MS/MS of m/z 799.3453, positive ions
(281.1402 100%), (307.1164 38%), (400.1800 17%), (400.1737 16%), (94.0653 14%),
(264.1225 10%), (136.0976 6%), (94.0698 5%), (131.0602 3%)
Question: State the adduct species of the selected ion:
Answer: [2M+H]+
Question: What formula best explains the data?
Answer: C23H21N5O2
Question: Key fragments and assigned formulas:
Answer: 281.1402 C16H17N4O+, 94.0653 C6H8N+
Question: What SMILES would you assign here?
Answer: Cc1ccc(NC(=O)Nc2ccccc2)cc1NC(=O)Cn1cc2ccccc2n1
Question: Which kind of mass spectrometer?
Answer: Bruker timsTOF Pro 2
Question: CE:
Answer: 60 eV
Question: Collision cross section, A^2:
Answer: 269.3
